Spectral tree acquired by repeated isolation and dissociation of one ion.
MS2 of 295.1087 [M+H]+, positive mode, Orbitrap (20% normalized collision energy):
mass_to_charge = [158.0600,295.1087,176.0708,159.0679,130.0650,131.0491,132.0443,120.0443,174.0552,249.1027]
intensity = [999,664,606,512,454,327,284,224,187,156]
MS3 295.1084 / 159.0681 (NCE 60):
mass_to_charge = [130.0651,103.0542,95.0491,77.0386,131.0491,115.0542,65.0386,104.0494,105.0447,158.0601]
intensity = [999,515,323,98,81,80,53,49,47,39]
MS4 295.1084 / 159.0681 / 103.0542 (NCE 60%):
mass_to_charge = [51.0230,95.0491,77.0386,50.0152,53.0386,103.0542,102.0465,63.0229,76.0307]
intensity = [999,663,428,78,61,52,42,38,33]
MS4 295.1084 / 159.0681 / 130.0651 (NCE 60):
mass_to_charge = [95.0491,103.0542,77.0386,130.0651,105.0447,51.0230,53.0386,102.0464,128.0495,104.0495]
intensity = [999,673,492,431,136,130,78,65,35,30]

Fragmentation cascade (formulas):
C17H15N2O3+, minus C7H6NO2 gives C10H9NO+, minus C2H2NO gives C8H7+
C17H15N2O3+, minus C7H6NO2 gives C10H9NO+, minus CHO gives C9H8N+
Which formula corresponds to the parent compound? C17H14N2O3. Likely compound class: Organoheterocyclic compounds > Benzopyrans > 1-benzopyrans. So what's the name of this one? PHCCC. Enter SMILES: O=C(Nc1ccccc1)C12CC1C(=NO)c1ccccc1O2.
